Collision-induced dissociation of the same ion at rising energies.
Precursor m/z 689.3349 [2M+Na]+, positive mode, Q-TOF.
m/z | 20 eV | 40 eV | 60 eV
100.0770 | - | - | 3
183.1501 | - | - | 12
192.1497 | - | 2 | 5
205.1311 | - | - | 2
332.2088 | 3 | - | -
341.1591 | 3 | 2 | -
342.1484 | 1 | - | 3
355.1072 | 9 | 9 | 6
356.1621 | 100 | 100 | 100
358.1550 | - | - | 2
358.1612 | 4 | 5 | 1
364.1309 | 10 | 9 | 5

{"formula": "C14H27N3O4S", "smiles": "CCN(CC)C(=O)N1CCCC(S(=O)(=O)N2CCOCC2)C1"}
